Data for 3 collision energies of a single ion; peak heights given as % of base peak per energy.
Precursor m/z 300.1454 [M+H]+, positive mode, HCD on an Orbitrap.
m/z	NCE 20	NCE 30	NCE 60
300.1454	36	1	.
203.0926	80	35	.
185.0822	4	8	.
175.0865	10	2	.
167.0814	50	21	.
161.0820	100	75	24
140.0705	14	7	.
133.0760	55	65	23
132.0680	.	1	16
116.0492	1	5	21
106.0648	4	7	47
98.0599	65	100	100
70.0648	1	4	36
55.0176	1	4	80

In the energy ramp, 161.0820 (C8H9N4+) starts as the base peak and 98.0599 (C5H8NO+) ends as it.
Formula: C15H17N5O2
Smiles: O=C(CC1CCCC(=O)N1)Nc1cn(-c2ccccc2)nn1
